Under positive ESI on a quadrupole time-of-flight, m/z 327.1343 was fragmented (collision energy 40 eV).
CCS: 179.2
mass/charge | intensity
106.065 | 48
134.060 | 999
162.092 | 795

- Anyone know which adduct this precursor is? [M+H]+
- What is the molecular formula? C18H18N2O4
- Key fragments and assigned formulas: 162.092 C10H12NO+; 134.060 C8H8NO+; 106.065 C7H8N+
- Groups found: carboxylic acid, amide, benzene ring, pyridine
- Annotation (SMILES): O=C(O)c1cccc(C(=O)NC2CCCOC2c2ccncc2)c1
